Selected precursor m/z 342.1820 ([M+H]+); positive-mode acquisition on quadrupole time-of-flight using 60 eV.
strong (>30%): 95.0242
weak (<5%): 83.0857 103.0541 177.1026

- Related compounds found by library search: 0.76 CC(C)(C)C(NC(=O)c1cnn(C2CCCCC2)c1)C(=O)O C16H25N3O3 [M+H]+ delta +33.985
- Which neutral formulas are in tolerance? C14H26F3N3OS (-0.4 ppm), C19H23N3O3 (+2.3 ppm), C14H32ClN3S2 (+6.2 ppm); 41 CHNOPSFCl formulas within 10 ppm
- Top-ranked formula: C19H23N3O3
- DBE: 10
- Report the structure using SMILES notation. c1(C(CNC(=O)c2cnn(C3CCCCC3)c2)C(=O)O)ccccc1
- Name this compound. 3-[(1-cyclohexyl-1H-pyrazol-4-yl)formamido]-2-phenylpropanoic acid
